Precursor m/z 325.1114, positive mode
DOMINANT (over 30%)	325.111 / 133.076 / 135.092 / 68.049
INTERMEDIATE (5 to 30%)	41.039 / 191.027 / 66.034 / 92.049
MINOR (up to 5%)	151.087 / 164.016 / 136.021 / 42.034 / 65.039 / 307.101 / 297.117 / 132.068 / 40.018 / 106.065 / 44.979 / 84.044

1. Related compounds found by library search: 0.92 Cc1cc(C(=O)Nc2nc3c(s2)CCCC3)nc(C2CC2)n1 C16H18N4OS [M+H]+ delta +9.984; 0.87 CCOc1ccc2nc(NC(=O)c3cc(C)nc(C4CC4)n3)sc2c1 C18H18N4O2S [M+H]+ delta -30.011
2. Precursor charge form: [M+H]+
3. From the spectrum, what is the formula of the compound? C17H16N4OS
4. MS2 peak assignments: 191.027 C9H7N2OS+, 135.092 C8H11N2+, 133.076 C8H9N2+, 41.039 C3H5+
5. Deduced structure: c1(C(=O)Nc2nc3c(C)cccc3s2)cc(C)nc(C2CC2)n1
6. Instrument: Orbitrap ID-X, MSn scans merged into one pseudo-MS2
7. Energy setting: stepped or merged NCE 20/40/45/60
